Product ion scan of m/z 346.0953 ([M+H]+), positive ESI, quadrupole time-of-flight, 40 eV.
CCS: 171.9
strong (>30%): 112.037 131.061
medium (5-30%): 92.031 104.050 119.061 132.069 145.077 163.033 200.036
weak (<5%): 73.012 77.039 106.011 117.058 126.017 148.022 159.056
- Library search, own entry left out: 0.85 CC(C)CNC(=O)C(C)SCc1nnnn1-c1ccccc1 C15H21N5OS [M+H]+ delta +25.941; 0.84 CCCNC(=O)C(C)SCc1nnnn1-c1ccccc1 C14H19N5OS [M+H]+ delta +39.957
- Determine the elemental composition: C13H14F3N5OS
- Deduce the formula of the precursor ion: C13H15F3N5OS+
- Main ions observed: 200.036 C6H9F3NOS+, 112.037 C3H5F3N+, 92.031 C3H4F2N+
- What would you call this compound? 2-{[(1-phenyl-1H-1,2,3,4-tetrazol-5-yl)methyl]sulfanyl}-N-(2,2,2-trifluoroethyl)propanamide
- SMILES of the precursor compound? CC(SCc1nnnn1-c1ccccc1)C(=O)NCC(F)(F)F
